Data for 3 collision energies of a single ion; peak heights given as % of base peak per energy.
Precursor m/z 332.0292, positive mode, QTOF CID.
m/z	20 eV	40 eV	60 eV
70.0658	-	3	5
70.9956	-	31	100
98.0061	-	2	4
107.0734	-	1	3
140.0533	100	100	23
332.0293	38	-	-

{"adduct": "[M+H]+", "fragments": "140.0533 C7H10NS+", "formula": "C12H14ClN3O2S2", "smiles": "O=S(=O)(NCc1csc(C(C)C)n1)c1cncc(Cl)c1", "name": "5-chloro-N-{[2-(propan-2-yl)-1,3-thiazol-4-yl]methyl}pyridine-3-sulfonamide"}
